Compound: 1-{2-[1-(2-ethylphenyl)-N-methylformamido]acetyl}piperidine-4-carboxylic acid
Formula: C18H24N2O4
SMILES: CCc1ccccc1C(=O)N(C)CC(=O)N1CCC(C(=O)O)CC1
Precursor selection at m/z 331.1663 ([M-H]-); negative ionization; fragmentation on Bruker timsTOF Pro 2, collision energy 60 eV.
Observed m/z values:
s >30% | 128.0715 [C6H10NO2-]
m 5-30% | 159.0678 / 131.0369
w <5% | 174.0919 [C11H12NO-]
Collision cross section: 187.8
